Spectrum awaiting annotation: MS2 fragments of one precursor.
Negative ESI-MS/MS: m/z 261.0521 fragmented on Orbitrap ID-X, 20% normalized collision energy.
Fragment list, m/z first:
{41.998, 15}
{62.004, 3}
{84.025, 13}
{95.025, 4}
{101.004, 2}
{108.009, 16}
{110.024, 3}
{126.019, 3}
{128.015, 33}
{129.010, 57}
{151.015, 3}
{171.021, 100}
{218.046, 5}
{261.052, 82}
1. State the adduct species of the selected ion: [M-H]-
2. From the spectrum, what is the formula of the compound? C9H11FN2O6
3. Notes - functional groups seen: alcohol, pyrimidine, aryl fluoride
4. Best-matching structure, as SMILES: O=c1[nH]c(=O)n(C2OC(CO)C(O)C2O)cc1F
5. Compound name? 5-Fluorouridine
